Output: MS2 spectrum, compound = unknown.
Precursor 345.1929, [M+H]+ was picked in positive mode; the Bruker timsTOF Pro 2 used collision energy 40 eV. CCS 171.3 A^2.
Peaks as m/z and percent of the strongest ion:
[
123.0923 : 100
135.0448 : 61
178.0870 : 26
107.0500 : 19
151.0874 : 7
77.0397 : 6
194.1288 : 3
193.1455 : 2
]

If [M+H]+ is correct, the neutral compound is 345.1929 - 1.0073 = 344.1856 Da.
Candidates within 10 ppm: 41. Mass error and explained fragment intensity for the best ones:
C11H24N10OS +0.3 ppm, 100%
C15H25FN4O4 -1.0 ppm, 100%
C18H24N4O3 +2.3 ppm, 100%
C16H29N2O4P -2.5 ppm, 100%
Candidate C18H24N4O3 preferred (+2.3 ppm, RDBE 9); candidates such as C11H24N10OS achieve the same coverage only with more heteroatom kinds.
Diagnostic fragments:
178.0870 C10H12NO2+, loss of C8H13N3O
151.0874 C8H11N2O+, loss of C10H14N2O2
135.0448 C8H7O2+, loss of C10H18N4O; methylenedioxybenzyl or methoxybenzoyl
123.0923 C7H11N2+, loss of C11H14N2O3
107.0500 C7H7O+, loss of C11H18N4O2
Result: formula C18H24N4O3, SMILES COc1cccc(C(=O)NCCNC(=O)Cc2c(C)nn(C)c2C)c1
